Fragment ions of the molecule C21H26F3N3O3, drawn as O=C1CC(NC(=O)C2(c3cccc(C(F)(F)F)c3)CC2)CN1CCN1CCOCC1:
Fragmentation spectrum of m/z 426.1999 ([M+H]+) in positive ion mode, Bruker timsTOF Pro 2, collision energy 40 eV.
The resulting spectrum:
110.060; 100 C6H8NO+ / 426.201; 18 C21H27F3N3O3+ / 197.129; 14 / 339.133; 8 C17H18F3N2O2+ / 82.065; 5 C5H8N+ / 114.092; 3 C6H12NO+
CCS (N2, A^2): 198.1
